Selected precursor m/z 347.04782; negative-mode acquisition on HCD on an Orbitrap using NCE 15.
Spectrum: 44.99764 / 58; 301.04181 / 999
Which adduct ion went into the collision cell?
[M+HCOO]-
Neutral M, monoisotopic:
302.0492
Possible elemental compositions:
C9H10N4O8 (-0.8 ppm), C12H15ClN2O3S (+1.4 ppm), C10H8F6N2O2 (+2.1 ppm), C16H12FO3P (-3.9 ppm); 36 CHNOPSFCl formulas within 5 ppm
What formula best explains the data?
C12H15ClN2O3S
Identify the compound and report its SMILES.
CCC(=O)Nc1ccc(Cl)c(N2CCCS2(=O)=O)c1
